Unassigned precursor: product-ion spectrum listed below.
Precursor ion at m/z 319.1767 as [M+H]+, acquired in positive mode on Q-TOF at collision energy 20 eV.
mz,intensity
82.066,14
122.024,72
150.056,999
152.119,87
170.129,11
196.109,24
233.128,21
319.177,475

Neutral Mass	318.1692
Precursor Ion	C16H23N4O3+
Fragments	152.119 C8H14N3+; 150.056 C8H8NO2+; 122.024 C6H4NO2+
Formula	C16H22N4O3
Groups	amide, urea, pyridine, piperidine
Smiles	CCOc1ccc(C(=O)N2CCC(N3CCNC3=O)CC2)cn1
